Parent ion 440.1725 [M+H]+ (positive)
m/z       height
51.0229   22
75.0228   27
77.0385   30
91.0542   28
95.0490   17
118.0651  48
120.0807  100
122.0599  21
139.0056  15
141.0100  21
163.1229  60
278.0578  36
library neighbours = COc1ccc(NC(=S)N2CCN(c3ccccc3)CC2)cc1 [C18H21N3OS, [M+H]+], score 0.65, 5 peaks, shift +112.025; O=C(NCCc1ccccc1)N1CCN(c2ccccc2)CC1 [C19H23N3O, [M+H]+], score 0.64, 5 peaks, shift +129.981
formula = C24H26ClN3O3
fragments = 278.0578 C14H13ClNO3+, 163.1229 C10H15N2+, 120.0807 C8H10N+, 118.0651 C8H8N+, 91.0542 C7H7+, 77.0385 C6H5+, 75.0228 C6H3+, 51.0229 C4H3+
rdbe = 13
smiles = c1ccccc1N1CCN(C(CNC(=O)COc2ccc(Cl)cc2)c2ccco2)CC1
instrument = Orbitrap ID-X, MSn scans merged into one pseudo-MS2
collision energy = stepped or merged NCE 20/30/40/60
